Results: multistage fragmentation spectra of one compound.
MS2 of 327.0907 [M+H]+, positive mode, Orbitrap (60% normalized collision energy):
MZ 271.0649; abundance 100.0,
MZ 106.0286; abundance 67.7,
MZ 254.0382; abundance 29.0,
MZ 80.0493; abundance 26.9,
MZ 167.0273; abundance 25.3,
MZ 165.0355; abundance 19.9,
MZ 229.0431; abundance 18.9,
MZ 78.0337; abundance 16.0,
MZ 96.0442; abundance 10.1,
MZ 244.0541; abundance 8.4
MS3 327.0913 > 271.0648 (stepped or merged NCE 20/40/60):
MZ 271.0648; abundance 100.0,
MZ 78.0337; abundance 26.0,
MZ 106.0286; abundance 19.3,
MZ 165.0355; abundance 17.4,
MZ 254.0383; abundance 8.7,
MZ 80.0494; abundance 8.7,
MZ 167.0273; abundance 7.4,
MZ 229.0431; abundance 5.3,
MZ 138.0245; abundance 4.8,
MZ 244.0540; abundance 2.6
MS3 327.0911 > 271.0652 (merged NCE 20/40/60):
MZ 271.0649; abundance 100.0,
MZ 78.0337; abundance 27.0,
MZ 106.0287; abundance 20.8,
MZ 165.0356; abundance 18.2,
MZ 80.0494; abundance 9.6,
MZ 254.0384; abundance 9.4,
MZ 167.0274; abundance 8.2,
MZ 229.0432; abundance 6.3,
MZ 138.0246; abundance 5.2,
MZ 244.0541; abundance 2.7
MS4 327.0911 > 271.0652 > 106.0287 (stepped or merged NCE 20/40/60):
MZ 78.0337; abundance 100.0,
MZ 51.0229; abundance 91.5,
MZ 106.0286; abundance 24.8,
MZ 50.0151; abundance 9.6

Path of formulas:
C16H15N4O2S+ -(C3H4O)-> C13H11N4OS+ -(C7H7N3S)-> C6H4NO+
Formula: C16H14N4O2S
Smiles: CCC(=O)Nc1nc2ccc(NC(=O)c3cccnc3)cc2s1
